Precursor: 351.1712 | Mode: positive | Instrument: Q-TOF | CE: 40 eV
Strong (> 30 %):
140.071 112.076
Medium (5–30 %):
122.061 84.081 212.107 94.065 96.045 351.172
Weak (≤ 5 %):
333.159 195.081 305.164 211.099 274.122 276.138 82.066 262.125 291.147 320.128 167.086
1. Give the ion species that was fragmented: [M+H]+
2. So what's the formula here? C21H22N2O3
3. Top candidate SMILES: CN1CCC(C(=O)Nc2cccc(-c3ccc4c(c3)CCO4)c2)CC1=O
4. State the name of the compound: N-[3-(2,3-dihydro-1-benzofuran-5-yl)phenyl]-1-methyl-2-oxopiperidine-4-carboxamide
